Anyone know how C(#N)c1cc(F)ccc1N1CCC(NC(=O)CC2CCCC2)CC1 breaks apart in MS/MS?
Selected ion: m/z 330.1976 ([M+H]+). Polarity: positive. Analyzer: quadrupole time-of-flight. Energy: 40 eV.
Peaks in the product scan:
m/z 203.0986 | 100 [C12H12FN2+]; 83.0856 | 40 [C6H11+]; 186.0719 | 13 [C12H9FN+]; 149.0517 | 13 [C8H6FN2+]; 175.0683 | 7 [C10H8FN2+]; 147.0361 | 5 [C8H4FN2+]; 220.1245 | 4 [C12H15FN3+]; 162.0657 | 3; 174.0724 | 2 [C11H9FN+]; 124.0562 | 2 [C7H7FN+]; 111.0809 | 2 [C7H11O+]
